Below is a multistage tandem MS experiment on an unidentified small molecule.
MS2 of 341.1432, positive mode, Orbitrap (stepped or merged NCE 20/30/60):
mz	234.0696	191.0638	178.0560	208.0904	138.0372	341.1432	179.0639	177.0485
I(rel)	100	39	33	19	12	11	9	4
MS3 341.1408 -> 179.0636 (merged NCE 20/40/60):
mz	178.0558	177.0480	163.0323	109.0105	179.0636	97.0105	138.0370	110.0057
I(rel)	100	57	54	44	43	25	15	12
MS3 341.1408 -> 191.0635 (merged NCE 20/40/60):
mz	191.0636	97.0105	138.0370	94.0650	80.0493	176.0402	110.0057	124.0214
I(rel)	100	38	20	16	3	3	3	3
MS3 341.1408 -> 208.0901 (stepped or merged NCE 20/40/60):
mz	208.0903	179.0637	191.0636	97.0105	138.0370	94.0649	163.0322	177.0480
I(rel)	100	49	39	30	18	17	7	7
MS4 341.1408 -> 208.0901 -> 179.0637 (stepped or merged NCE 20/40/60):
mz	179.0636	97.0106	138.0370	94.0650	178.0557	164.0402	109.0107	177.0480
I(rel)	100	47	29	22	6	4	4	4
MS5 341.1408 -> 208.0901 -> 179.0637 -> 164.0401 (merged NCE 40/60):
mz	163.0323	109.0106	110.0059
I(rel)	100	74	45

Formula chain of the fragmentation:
C18H21N4OS+ -(C9H10N2O)-> C9H11N2S+
C18H21N4OS+ -(C8H10N2O)-> C10H11N2S+
C18H21N4OS+ -(C8H7NO)-> C10H14N3S+ -(CH3N)-> C9H11N2S+ -(CH3)-> C8H8N2S+
What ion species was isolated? [M+H]+. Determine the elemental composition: C18H20N4OS. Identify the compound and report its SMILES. Cc1ccccc1NC(=O)NCCc1nc(-c2cccs2)cn1C.
